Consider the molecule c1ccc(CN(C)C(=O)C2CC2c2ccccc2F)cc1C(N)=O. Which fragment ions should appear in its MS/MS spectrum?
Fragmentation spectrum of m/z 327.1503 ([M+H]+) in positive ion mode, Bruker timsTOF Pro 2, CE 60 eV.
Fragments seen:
productMz:106.0659 y:100
productMz:145.0456 y:81 ion:C10H6F+
productMz:134.0610 y:80
productMz:135.0614 y:51 ion:C9H8F+
productMz:79.0547 y:41 ion:C6H7+
productMz:77.0392 y:39
productMz:115.0553 y:38
productMz:133.0467 y:32 ion:C9H6F+
productMz:109.0459 y:26 ion:C7H6F+
productMz:91.0546 y:25 ion:C7H7+
productMz:196.0695 y:20
productMz:125.0392 y:16
CCS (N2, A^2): 176.7
